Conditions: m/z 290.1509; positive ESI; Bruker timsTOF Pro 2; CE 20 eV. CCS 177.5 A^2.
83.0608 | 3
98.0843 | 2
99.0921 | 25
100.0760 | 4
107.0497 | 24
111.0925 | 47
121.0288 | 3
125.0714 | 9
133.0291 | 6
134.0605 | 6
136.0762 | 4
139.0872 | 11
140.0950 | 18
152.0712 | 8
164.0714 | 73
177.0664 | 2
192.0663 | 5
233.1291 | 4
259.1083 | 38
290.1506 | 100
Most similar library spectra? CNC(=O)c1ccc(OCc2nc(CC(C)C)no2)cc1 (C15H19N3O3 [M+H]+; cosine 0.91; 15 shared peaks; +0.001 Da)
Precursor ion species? [M+H]+
Possible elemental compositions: C15H19N3O3 (+3.4 ppm), C15H19F4N (-6.0 ppm), C11H23F3NO2P (+6.1 ppm), C8H16FN9O2 (+8.7 ppm), C15H22ClF2N (+9.5 ppm); 21 CHNOPSFCl formulas within 10 ppm
Suggest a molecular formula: C15H19N3O3
Assign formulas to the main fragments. 259.1083 C14H15N2O3+, 164.0714 C9H10NO2+, 140.0950 C7H12N2O+, 139.0872 C7H11N2O+, 125.0714 C6H9N2O+, 111.0925 C6H11N2+, 107.0497 C7H7O+, 99.0921 C5H11N2+
Can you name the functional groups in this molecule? amide, benzene ring
Resolved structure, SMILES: n1oc(COc2ccc(C(=O)NC)cc2)nc1CCCC
